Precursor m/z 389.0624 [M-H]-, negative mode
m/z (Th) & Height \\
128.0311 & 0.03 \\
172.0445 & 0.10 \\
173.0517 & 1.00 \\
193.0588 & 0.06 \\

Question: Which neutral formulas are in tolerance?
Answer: C18H13ClF2N4O2 (+0.4 ppm), C23H16Cl2N2 (+1.6 ppm), C15H16F6O3S (-7.1 ppm); 208 CHNOPSFCl formulas within 10 ppm
Question: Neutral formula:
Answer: C18H13ClF2N4O2
Question: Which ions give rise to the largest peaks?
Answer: 193.0588 C10H7F2N2-; 173.0517 C10H6FN2-
Question: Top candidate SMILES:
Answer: Cc1cc(C(=O)Nc2ccc(C(N)=O)c(Cl)c2)nn1-c1ccc(F)cc1F
Question: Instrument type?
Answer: Bruker timsTOF Pro 2
Question: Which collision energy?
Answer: 40 eV
Question: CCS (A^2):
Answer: 197.3
